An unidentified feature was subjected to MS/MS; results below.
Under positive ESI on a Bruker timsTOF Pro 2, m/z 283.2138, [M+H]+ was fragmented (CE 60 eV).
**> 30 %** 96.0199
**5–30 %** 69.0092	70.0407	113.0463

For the [M+H]+ case the neutral comes to 283.2138 - 1.0073 = 282.2065 Da.
Only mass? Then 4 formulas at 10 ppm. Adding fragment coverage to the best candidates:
C11H27FN4O3 -0.7 ppm, 84%
C14H26N4O2 +3.4 ppm, 100%
C9H27ClN8 +6.4 ppm, 84%
C14H26N4O2 is favoured by the fragmentation data (+3.4 ppm; RDBE 4).
Annotated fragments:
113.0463 C3H5N4O+, loss of C11H22O
96.0199 C3H2N3O+, loss of C11H25NO
70.0407 C2H4N3+, loss of C12H23NO2
Fragment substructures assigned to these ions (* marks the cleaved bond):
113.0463 *NC(=O)c1ncn(*)n1
96.0199 *C(=O)c1ncn(*)n1
70.0407 *c1ncn(*)n1
The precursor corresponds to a C14H26N4O2 species with structure CC(C)(C)n1cnc(C(=O)NC(C)(C)C(C)(C)CO)n1.
Closely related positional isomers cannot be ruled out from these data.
